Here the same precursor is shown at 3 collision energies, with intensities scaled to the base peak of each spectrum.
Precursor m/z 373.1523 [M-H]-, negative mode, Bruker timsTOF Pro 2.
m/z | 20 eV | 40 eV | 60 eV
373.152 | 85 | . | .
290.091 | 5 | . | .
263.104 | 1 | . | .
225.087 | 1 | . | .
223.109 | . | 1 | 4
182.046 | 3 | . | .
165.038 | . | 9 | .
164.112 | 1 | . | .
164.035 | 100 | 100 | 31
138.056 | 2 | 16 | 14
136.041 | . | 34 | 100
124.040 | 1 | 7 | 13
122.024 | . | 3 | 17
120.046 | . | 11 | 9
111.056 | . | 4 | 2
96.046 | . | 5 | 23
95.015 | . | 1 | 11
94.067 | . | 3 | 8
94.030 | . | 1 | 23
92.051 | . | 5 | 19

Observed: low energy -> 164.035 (C8H6NO3-) base peak; high energy -> 136.041 (C7H6NO2-) base peak.
1. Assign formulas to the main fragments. 164.035 C8H6NO3-, 138.056 C7H8NO2-, 136.041 C7H6NO2-, 124.040 C6H6NO2-, 122.024 C6H4NO2-, 120.046 C7H6NO-, 96.046 C5H6NO-, 95.015 C5H3O2-
2. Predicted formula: C18H22N4O5
3. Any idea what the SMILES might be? Cc1cc(O)cc(=O)n1CC(=O)N1CCOC(C)C1c1nc(C2CC2)no1
